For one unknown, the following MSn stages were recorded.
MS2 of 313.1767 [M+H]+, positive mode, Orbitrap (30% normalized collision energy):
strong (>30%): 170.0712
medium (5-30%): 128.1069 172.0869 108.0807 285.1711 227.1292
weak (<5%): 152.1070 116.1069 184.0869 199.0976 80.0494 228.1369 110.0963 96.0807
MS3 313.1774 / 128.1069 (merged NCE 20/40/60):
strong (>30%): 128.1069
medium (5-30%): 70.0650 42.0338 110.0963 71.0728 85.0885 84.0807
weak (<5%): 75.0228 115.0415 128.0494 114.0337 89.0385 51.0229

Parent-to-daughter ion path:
C16H21N6O+, minus C9H7N5 gives C7H14NO+
Predicted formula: C16H20N6O. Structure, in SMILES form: c1c(-n2cc(CN3CC(C)OC(C)C3)nn2)ccc2nc[nH]c12.
